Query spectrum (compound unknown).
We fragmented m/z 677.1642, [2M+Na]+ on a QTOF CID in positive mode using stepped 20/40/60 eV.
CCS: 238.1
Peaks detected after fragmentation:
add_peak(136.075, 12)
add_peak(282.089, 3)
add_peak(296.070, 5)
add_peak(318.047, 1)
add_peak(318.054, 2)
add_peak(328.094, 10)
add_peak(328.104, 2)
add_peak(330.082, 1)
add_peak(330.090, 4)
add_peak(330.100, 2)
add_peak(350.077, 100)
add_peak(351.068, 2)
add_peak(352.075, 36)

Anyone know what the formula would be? C15H18ClNO5
Candidate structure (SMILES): C1CCC(COC)(C(=O)O)N1C(=O)COc1cccc(Cl)c1
Proper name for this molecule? 1-[2-(3-chlorophenoxy)acetyl]-2-(methoxymethyl)pyrrolidine-2-carboxylic acid
